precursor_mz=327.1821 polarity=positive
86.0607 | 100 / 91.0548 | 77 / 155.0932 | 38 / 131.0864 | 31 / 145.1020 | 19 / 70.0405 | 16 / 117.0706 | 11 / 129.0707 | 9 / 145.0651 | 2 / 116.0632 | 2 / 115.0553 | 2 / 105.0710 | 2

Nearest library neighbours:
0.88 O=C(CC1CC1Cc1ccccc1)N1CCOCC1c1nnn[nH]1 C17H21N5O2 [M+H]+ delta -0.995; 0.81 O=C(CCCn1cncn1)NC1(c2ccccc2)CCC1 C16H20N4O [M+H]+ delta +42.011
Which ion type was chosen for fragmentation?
[M+H]+
From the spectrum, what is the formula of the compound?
C18H22N4O2
Give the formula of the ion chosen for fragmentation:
C18H23N4O2+
Annotated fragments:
155.0932 C6H11N4O+, 145.1020 C11H13+, 131.0864 C10H11+, 91.0548 C7H7+, 86.0607 C4H8NO+
Q: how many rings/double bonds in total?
10
Annotated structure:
C1(c2nc[nH]n2)COCCN1C(=O)CC1CC1Cc1ccccc1
Instrument:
Bruker timsTOF Pro 2
Energy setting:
40 eV
CCS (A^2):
171.1
